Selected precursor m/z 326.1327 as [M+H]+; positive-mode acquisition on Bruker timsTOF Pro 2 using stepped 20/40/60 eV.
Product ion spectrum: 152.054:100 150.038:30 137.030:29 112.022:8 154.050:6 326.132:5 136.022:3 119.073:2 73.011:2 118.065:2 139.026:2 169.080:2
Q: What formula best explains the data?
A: C18H19N3OS
Q: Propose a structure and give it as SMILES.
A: Cc1cnc(C(NC(=O)CCc2ccc(C#N)cc2)C2CC2)s1
Q: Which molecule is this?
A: 3-(4-cyanophenyl)-N-[cyclopropyl(5-methyl-1,3-thiazol-2-yl)methyl]propanamide
